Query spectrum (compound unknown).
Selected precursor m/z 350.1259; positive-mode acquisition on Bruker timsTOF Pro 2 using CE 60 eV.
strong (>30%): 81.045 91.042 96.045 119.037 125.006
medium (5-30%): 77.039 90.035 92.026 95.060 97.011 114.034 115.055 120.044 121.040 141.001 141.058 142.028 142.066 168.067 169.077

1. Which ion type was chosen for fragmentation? [M+H]+
2. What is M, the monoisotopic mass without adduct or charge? 349.1175
3. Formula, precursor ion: C18H16N5O3+
4. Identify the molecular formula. C18H15N5O3
5. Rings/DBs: 14
6. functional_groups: amide; pyridine; furan; imidazole
7. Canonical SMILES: O=C(NCc1ncc[nH]1)c1cc(-c2ccco2)nc2onc(C3CC3)c12
